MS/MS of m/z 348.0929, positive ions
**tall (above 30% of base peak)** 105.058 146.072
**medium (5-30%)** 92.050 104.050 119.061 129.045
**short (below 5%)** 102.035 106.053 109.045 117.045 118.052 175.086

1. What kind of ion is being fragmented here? [M+H]+
2. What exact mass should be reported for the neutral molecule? 347.0852
3. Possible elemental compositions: C15H14FN5O2S (+1.2 ppm), C12H15F2N5O3S (-2.1 ppm), C14H16ClF6N (-5.5 ppm), C16H15FN3O3P (+6.1 ppm); 83 CHNOPSFCl formulas within 10 ppm
4. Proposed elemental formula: C15H14FN5O2S
5. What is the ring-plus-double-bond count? 11
6. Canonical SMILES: Cc1ccc(-n2cnnn2)cc1NS(=O)(=O)c1cccc(F)c1C
7. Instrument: Bruker timsTOF Pro 2
8. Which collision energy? 40 eV
9. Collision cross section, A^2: 183.7
